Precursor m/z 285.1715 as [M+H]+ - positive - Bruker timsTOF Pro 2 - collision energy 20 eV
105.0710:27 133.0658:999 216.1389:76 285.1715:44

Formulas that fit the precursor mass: C16H20N4O (+1.8 ppm), C14H25N2O2P (-4.0 ppm), C11H20F4N4 (+6.4 ppm), C9H17FN10 (+7.2 ppm); 16 CHNOPSFCl formulas within 10 ppm. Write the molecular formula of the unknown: C16H20N4O. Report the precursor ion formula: C16H21N4O+. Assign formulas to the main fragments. 216.1389 C14H18NO+, 133.0658 C9H9O+. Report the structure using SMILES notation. CCc1ccccc1C(=O)N1CCC(n2ccnn2)CC1.
